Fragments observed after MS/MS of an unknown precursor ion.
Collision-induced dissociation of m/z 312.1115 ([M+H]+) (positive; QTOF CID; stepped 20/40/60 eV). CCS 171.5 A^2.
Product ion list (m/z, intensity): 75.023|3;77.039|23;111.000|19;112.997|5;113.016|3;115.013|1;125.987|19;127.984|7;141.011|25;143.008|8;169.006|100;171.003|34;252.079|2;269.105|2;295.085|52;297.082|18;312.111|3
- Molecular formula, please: C14H18ClN3O3
- Proposed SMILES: c1c(C(=O)N2CCC(NC(N)=O)CC2)ccc(Cl)c1OC
- Annotated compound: [1-(4-chloro-3-methoxybenzoyl)piperidin-4-yl]urea
